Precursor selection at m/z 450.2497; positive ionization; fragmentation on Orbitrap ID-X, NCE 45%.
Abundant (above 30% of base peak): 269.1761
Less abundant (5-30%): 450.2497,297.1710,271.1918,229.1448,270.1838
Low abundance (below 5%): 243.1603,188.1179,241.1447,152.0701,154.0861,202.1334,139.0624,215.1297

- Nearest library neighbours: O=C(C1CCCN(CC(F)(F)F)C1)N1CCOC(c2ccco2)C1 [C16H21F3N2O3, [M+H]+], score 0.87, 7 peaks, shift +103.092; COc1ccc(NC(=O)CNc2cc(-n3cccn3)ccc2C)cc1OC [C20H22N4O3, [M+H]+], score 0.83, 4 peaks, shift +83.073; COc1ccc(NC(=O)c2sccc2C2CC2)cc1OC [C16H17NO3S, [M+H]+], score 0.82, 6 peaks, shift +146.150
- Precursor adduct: [M+H]+
- Formulas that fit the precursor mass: C25H31N5O3 (-0.6 ppm), C17H35N7O5S (+0.9 ppm), C17H33ClFN9O2 (-1.2 ppm), C24H36ClN3O3 (-4.7 ppm), C23H30F3N5O (+4.8 ppm); 48 CHNOPSFCl formulas within 5 ppm
- What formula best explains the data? C25H31N5O3
- Functional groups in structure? amide, methoxy, benzene ring, pyridine, piperidine
- What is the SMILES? CCc1nc2cc(N3CCCC(C(=O)Nc4ccc(OC)cc4OC)C3)cnc2nc1CC
- Annotated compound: 1-{2,3-DIETHYLPYRIDO[2,3-B]PYRAZIN-7-YL}-N-(2,4-DIMETHOXYPHENYL)PIPERIDINE-3-CARBOXAMIDE
